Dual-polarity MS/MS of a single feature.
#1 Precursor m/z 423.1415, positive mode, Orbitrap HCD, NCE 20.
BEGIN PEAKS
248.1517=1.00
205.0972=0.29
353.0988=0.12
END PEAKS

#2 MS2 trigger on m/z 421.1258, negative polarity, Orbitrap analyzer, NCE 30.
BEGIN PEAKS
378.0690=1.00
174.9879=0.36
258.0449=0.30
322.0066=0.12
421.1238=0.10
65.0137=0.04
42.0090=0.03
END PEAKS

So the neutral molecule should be 422.1342 from 423.1415 as [M+H]+; 422.1331 from 421.1258 as [M-H]-.
FORMULA: C20H26N2O4S2
SMILES: CCCN1C(=O)C(C)(C)COc2ccc(NS(=O)(=O)c3ccc(CC)s3)cc21
